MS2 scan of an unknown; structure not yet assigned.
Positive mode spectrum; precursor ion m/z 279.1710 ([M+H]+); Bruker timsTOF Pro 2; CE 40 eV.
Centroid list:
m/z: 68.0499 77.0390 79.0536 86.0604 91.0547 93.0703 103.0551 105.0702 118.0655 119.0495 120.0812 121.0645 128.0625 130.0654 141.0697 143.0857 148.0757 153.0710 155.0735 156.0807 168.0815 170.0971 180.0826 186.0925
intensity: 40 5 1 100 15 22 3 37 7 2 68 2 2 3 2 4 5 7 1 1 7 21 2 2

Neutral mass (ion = [M+H]+): 279.1710 - 1.0073 = 278.1637 Da.
Neutral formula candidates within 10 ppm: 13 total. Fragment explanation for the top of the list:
C15H22N2O3 +2.4 ppm, 88%
C9H23N6O2P +6.2 ppm, 60%
C13H19FN6 -6.5 ppm, 67%
Consensus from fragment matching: C15H22N2O3 (+2.4 ppm error, RDBE 6).
Subformula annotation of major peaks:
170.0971 C12H12N+, loss of C3H11NO3
120.0812 C8H10N+, loss of C7H13NO3
105.0702 C8H9+, loss of C7H14N2O3
93.0703 C7H9+, loss of C8H14N2O3
91.0547 C7H7+, loss of C8H16N2O3; benzyl/tropylium
86.0604 C4H8NO+, loss of C11H15NO2
68.0499 C4H6N+, loss of C11H17NO3
Here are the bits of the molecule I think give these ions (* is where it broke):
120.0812 *Cc1ccccc1CN*
105.0702 *Cc1ccccc1C*
86.0604 *C1CC(O)CN1
68.0499 *C1CNC(*)C1
The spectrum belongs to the C15H22N2O3 compound c1(COCC)ccccc1CNC(=O)C1CC(O)CN1.
